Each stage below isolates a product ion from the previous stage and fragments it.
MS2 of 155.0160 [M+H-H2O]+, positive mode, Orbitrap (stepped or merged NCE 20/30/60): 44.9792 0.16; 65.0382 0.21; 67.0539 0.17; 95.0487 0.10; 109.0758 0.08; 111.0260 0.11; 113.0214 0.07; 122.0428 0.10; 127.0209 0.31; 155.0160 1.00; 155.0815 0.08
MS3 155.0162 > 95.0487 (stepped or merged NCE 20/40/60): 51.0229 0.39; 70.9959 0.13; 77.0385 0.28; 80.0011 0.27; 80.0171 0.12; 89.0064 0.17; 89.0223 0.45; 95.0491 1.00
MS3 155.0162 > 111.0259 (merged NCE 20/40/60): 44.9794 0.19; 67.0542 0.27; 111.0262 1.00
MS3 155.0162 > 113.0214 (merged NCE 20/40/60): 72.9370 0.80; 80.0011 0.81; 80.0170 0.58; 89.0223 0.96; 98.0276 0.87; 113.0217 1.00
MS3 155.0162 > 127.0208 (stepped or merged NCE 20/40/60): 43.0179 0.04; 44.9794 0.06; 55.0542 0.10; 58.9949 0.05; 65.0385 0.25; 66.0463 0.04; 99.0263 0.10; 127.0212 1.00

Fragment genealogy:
C7H7O2S+ -(COS)-> C6H7O+
C7H7O2S+ -(CO2)-> C6H7S+
C7H7O2S+ -(CO)-> C6H7OS+
Formula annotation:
C7H8O3S
Assigned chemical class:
Organoheterocyclic compounds > Thiophenes > Thiophene carboxylic acids and derivatives
Which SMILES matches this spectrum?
COCc1ccc(C(=O)O)s1
